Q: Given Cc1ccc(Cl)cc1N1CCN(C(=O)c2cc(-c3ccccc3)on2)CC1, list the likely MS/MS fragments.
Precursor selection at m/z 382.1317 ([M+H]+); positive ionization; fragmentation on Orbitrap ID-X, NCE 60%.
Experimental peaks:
70.029: 17
105.034: 97
116.049: 32
118.065: 16
131.073: 12
133.089: 27
168.058: 41
170.060: 13
171.056: 14
190.050: 100
241.097: 15
339.089: 17
